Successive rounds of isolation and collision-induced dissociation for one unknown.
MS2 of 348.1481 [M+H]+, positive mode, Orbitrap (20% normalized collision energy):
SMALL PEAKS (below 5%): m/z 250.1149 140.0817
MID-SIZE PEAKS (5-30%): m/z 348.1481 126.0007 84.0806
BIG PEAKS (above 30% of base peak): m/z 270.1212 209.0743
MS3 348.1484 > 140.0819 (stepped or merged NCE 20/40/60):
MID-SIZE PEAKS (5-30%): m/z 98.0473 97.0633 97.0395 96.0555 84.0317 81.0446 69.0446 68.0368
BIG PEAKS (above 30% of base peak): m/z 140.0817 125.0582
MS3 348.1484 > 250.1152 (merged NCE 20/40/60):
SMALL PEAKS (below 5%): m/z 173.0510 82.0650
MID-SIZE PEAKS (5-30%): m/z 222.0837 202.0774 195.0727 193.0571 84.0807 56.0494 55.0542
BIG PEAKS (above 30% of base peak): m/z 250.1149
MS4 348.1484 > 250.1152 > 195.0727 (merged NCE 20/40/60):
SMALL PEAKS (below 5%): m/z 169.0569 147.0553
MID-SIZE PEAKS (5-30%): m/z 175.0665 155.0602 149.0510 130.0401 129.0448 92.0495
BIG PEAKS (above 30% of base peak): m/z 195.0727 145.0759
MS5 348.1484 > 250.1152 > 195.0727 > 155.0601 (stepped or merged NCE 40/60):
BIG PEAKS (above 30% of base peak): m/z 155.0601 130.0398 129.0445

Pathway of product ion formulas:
C16H22N5O2S+ -(C10H12N2OS)-> C6H10N3O+
formula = C16H21N5O2S
smiles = Cc1ncsc1C(=O)N1CCCC(Oc2nccnc2N(C)C)C1
